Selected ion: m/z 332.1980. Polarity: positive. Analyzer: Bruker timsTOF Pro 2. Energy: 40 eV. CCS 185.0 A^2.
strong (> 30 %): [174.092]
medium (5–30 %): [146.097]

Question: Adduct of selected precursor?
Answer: [M+H]+
Question: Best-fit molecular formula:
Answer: C18H25N3O3
Question: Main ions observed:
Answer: 174.092 C11H12NO+; 146.097 C10H12N+
Question: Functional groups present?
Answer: amide, lactam, methoxy, tertiary amine, benzene ring, pyrrolidine
Question: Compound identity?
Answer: 2-(methoxymethyl)-1-[(1-methyl-2-oxo-1,2,3,4-tetrahydroquinolin-6-yl)methyl]pyrrolidine-2-carboxamide
Question: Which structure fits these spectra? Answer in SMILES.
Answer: COCC1(C(N)=O)CCCN1Cc1ccc2c(c1)CCC(=O)N2C
